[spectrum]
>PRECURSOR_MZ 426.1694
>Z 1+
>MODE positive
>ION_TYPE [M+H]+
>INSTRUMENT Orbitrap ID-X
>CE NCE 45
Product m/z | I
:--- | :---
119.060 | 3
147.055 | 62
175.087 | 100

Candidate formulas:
C22H24ClN5O2 (+0.6 ppm), C14H22F3N7O5 (-3.1 ppm), C13H28F4N5O2PS (-3.8 ppm), C23H19N7O2 (+4.9 ppm); 81 CHNOPSFCl formulas within 5 ppm
Formula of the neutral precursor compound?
C22H24ClN5O2
Elemental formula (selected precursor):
C22H25ClN5O2+
State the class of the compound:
Organoheterocyclic compounds / Benzimidazoles
Compound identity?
domperidone
Please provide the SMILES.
C1CC(n2c(=O)[nH]c3cc(Cl)ccc32)CCN1CCCn1c(=O)[nH]c2ccccc21
